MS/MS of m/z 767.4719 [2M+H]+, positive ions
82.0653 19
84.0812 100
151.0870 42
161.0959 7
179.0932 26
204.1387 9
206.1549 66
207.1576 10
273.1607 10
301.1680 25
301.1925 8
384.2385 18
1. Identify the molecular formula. C21H29N5O2
2. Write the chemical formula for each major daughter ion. 384.2385 C21H30N5O2+, 206.1549 C13H20NO+, 204.1387 C13H18NO+, 179.0932 C8H11N4O+, 161.0959 C11H13O+, 84.0812 C5H10N+, 82.0653 C5H8N+
3. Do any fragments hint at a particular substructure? 84.0812 = tetrahydropyridinium (piperidine type)
4. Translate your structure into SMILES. n1nn(C2CCNCC2)cc1C(=O)N1CCC(Oc2ccc(C)c(C)c2)CC1
5. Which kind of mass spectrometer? Bruker timsTOF Pro 2
6. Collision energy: 60 eV
7. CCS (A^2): 297.2
